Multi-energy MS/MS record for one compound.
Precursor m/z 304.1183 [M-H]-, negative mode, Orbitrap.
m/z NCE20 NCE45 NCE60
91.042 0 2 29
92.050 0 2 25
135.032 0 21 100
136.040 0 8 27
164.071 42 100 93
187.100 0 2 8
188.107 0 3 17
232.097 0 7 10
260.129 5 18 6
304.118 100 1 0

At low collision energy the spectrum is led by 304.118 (C16H18NO5-); at high energy, 135.032 (C7H5NO2-) takes over.
Q: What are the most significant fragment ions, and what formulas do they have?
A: 260.129 C15H18NO3-, 188.107 C12H14NO-, 164.071 C9H10NO2-, 136.040 C7H6NO2-, 135.032 C7H5NO2-, 92.050 C6H6N-, 91.042 C6H5N-
Q: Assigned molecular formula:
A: C16H19NO5
Q: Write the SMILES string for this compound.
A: CCOC(=O)c1ccc(NC(=O)C2CCC(C(=O)O)C2)cc1
